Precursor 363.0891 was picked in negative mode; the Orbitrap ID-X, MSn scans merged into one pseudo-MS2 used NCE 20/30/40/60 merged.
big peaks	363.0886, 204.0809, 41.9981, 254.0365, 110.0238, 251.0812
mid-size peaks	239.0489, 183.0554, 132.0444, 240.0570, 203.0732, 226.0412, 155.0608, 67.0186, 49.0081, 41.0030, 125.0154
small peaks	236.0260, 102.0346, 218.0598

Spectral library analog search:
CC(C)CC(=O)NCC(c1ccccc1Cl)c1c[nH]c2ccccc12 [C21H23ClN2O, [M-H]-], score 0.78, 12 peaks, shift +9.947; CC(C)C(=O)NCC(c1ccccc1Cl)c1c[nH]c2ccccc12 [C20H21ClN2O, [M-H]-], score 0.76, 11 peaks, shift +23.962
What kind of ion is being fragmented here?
[M-H]-
Composition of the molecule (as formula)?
C21H17ClN2O2
Fragment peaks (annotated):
251.0812 C15H11N2O2-, 240.0570 C15H11ClN-, 204.0809 C15H10N-, 203.0732 C15H9N-, 183.0554 C11H7N2O-, 155.0608 C10H7N2-, 110.0238 C5H4NO2-, 41.9981 CNO-
Signature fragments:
41.9981 = cyanate
Q: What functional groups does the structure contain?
amide, benzene ring, indole, furan, aryl chloride
Can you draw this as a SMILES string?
O=C(NCC(c1ccccc1Cl)c1c[nH]c2ccccc12)c1ccco1
